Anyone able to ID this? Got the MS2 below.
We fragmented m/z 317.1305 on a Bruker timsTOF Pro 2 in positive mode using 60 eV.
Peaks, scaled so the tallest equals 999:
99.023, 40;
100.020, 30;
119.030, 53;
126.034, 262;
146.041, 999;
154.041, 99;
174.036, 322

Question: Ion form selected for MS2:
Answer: [M+H]+
Question: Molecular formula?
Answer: C17H17FN2O3
Question: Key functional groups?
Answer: ester; amide; methoxy; benzene ring; pyridine; piperidine; aryl fluoride
Question: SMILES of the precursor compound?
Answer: COC(=O)C1CCCCN1C(=O)c1cc(F)cc2cccnc12
Question: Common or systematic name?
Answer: methyl 1-(6-fluoroquinoline-8-carbonyl)piperidine-2-carboxylate
